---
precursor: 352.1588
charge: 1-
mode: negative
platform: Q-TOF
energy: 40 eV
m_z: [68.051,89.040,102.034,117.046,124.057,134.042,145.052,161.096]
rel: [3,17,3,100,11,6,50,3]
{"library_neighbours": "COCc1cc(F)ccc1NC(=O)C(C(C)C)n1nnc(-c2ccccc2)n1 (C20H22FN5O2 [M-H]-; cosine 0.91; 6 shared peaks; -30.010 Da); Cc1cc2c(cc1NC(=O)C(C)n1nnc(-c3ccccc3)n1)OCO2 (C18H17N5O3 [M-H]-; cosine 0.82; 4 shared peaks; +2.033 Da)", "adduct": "[M-H]-", "neutral_mass": "353.1652", "formula": "C19H20FN5O", "fragments": "145.052 C7H5N4-, 134.042 C8H5FN-, 124.057 C7H7FN-", "smiles": "Cc1ccc(F)cc1NC(=O)C(C(C)C)n1nnc(-c2ccccc2)n1"}
